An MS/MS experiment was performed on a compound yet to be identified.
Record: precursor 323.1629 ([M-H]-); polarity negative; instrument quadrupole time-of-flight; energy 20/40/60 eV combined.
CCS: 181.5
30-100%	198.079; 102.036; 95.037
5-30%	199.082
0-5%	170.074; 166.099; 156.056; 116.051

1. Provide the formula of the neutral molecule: C17H20N6O
2. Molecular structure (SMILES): N#Cc1ccc(Cn2cnc(NC(=O)NCCC3CCC3)n2)cc1
3. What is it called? 1-{1-[(4-cyanophenyl)methyl]-1H-1,2,4-triazol-3-yl}-3-(2-cyclobutylethyl)urea
